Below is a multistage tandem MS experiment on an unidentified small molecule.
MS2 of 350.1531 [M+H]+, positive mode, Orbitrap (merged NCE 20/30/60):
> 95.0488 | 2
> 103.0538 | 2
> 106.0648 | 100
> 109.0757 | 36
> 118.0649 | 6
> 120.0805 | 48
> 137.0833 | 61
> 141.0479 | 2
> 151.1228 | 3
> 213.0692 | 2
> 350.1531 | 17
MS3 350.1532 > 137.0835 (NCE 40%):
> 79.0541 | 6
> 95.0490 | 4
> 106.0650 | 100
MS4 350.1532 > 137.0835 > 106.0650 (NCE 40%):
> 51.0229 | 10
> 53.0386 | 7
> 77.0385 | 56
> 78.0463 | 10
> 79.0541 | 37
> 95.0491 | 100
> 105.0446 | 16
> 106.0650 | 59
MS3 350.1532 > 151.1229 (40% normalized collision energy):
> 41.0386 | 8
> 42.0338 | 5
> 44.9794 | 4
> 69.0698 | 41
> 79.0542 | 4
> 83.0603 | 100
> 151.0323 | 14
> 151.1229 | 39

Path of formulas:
C17H24N3O3S+ -(C9H13N2O2S)-> C8H11NO+ -(CH3O)-> C7H8N+
C17H24N3O3S+ -(C8H9NO3S)-> C9H15N2+
- Formula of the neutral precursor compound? C17H23N3O3S
- Inferred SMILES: Cn1cc(S(=O)(=O)N(CCO)c2ccccc2)c(C2CCCC2)n1
